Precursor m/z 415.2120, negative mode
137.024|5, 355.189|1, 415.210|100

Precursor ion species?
[M-H]-
Anyone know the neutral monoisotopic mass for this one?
416.2199
Possible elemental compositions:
C18H25FN10O (-1.0 ppm), C24H32O6 (-1.5 ppm), C18H37ClO8 (+3.8 ppm), C20H33F5OS (+4.9 ppm); 52 CHNOPSFCl formulas within 5 ppm
Formula:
C24H32O6
Formula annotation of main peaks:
137.024 C7H5O3-
Degree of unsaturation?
9
Class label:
Sesquiterpenoids
What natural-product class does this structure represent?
Terpenoids / Sesquiterpenoids / Daucane sesquiterpenoids
Title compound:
8-Daucene-2,4,6-triol, O-(4-Hydroxybenzoyl), 2-Ac
Proposed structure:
CC(=O)OC1CC(O)(C(C)C)C2C(OC(=O)c3ccc(O)cc3)CC(C)=CCC12C
Which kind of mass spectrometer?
Orbitrap ID-X
CE:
20% (normalized)
